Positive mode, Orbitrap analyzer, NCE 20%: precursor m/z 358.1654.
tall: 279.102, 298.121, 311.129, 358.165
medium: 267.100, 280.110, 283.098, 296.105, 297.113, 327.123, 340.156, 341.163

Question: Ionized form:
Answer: [M+H]+
Question: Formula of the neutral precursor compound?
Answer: C20H23NO5
Question: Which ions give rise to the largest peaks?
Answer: 311.129 C19H19O4+; 298.121 C18H18O4+; 279.102 C18H15O3+
Question: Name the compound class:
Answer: Aporphines
Question: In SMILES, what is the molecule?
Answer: COc1cc2c(cc1O)CC1c3c(cc(OC)c(OC)c3-2)CC[N+]1(C)[O-]
Question: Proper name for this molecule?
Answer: Rogersine beta-N-oxide
